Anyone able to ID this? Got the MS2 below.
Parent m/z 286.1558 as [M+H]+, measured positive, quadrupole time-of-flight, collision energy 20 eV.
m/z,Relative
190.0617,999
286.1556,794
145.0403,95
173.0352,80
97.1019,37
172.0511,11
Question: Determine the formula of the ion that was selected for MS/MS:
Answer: C16H20N3O2+
Question: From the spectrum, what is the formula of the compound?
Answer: C16H19N3O2
Question: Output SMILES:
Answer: O=C(NC1CCCCCC1)c1nc2ccccc2c(=O)[nH]1
